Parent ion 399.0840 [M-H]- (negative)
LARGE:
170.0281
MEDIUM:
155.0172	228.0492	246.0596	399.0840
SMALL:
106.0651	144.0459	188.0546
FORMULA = C20H20N2O3S2
PRECURSOR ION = C20H19N2O3S2-
FRAGMENTS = 246.0596 C13H12NO2S-; 228.0492 C13H10NOS-; 170.0281 C7H8NO2S-; 155.0172 C7H7O2S-
NAME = 2-(N-phenyl-4-methylbenzenesulfonamido)-N-[(thiophen-2-yl)methyl]acetamide
SMILES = Cc1ccc(S(=O)(=O)N(CC(=O)NCc2cccs2)c2ccccc2)cc1
INSTRUMENT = Bruker timsTOF Pro 2
COLLISION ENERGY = 20 eV
CCS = 190.1
